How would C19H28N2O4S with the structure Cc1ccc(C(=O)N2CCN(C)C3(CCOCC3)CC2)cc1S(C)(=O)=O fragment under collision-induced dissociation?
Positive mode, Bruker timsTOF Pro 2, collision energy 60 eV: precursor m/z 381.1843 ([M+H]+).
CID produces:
≤ 5 %: 77.039, 79.054, 122.037, 160.077, 89.039. 5–30 %: 161.084, 90.047, 240.070, 81.070, 121.066. > 30 %: 175.100, 197.028, 254.086, 118.042.
